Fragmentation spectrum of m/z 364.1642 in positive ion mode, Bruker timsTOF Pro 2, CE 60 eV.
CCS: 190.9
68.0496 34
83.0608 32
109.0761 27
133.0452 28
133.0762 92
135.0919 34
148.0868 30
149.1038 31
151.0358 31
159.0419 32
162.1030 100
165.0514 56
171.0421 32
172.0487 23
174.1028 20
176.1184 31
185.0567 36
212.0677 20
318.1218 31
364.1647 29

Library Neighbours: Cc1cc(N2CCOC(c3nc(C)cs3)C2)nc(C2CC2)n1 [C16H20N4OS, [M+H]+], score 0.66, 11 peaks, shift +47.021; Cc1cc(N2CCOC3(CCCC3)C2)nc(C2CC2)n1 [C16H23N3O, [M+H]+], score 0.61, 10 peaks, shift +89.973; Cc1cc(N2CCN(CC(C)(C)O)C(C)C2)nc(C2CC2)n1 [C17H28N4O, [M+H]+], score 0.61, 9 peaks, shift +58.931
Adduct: [M+H]+
Candidate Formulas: C16H22ClN7O (-1.4 ppm), C19H20F3N3O (+3.0 ppm), C15H27FN3O2PS (+6.5 ppm), C13H25ClF3N3O3 (+9.0 ppm), C13H25F4N3O2S (-9.5 ppm); 66 CHNOPSFCl formulas within 10 ppm
Formula: C19H20F3N3O
Fragments: 185.0567 C10H8F3+, 165.0514 C10H7F2+, 162.1030 C9H12N3+, 135.0919 C8H11N2+, 133.0762 C8H9N2+
Smiles: Cc1cc(N2CCOC(c3ccc(C(F)(F)F)cc3)C2)nc(C2CC2)n1
